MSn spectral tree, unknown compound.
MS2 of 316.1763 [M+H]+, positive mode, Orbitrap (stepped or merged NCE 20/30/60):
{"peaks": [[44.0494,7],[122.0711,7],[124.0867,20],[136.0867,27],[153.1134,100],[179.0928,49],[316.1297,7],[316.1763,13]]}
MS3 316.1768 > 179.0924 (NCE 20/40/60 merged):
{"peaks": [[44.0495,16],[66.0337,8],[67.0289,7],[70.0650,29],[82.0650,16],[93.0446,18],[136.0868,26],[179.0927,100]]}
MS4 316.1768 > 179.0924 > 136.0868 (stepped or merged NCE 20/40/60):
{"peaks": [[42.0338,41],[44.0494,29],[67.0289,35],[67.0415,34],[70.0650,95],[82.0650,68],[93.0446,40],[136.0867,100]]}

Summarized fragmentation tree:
C16H22N5O2+ -(C8H11NO)-> C8H11N4O+ -(CHNO)-> C7H10N3+
Q: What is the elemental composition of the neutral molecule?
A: C16H21N5O2
Q: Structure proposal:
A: COc1ccc(NC(=O)NCc2nccc(N(C)C)n2)c(C)c1
